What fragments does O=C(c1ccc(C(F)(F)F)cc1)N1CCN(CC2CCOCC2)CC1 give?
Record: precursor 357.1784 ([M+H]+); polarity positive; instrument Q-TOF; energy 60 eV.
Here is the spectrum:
dominant, 30-100%: [145.026 173.021]
intermediate, 5-30%: [173.033]
minor, 0-5%: [81.071 95.030 99.081 242.079]
Ion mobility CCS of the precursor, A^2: 187.8
